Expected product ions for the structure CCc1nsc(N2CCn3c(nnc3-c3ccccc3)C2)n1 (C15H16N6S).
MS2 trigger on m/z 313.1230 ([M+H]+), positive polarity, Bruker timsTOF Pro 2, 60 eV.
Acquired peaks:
+++ (above 30% of base peak): 104.0499
++ (5-30%): 77.0391 [C6H5+] / 172.0876 [C10H10N3+]
+ (below 5%): 101.0172 [C3H5N2S+] / 226.1091 / 158.0720 [C9H8N3+] / 103.0549
CCS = 176.0
